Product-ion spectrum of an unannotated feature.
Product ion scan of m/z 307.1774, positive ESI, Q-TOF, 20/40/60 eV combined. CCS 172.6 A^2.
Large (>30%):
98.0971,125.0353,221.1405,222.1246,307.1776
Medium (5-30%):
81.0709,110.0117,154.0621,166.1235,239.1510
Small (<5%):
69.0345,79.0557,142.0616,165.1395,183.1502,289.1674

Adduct [M+H]+ -> M = 307.1774 - 1.0073 = 306.1701 Da
Filtering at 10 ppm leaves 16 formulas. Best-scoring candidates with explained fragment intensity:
C15H22N4O3 +3.0 ppm, 96%
C10H23ClN8O +5.8 ppm, 64%
C9H23N8O2P +6.4 ppm, 66%
C10H20F2N8O -8.8 ppm, 32%
Assigned: C15H22N4O3; ppm error +3.0; rings + double bonds 7.
Fragment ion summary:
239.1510 C11H19N4O2+, loss of C4H4O
222.1246 C11H16N3O2+, loss of C4H7NO
221.1405 C11H17N4O+, loss of C4H6O2
125.0353 C5H5N2O2+, loss of C10H18N2O
98.0971 C6H12N+, loss of C9H11N3O3
Structure: COc1cc(C(=O)N2CCCCC(NC(=O)C3CC3)C2)n[nH]1 (C15H22N4O3).
